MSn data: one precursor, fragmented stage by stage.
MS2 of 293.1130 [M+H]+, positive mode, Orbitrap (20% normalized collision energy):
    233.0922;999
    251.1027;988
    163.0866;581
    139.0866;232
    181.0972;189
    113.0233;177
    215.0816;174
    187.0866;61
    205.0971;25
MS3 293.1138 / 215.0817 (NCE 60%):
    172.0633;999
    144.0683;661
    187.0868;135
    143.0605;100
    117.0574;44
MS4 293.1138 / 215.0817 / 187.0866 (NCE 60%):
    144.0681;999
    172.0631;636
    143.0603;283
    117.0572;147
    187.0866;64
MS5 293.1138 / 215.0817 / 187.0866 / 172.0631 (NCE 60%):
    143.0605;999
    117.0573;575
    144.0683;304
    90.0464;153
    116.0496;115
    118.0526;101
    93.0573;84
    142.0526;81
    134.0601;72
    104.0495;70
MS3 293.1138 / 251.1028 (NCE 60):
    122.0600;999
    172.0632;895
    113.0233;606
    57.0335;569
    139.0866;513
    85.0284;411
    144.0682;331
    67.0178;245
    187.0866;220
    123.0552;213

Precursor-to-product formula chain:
C14H17N2O5+, minus C2H6O3 gives C12H11N2O2+, minus CO gives C11H11N2O+, minus CH3 gives C10H8N2O+
C14H17N2O5+, minus C2H2O gives C12H15N2O4+
Question: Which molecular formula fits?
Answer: C14H16N2O5
Question: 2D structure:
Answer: COc1ccc(NC(C)=O)c(NC(=O)C2CC2C(=O)O)c1
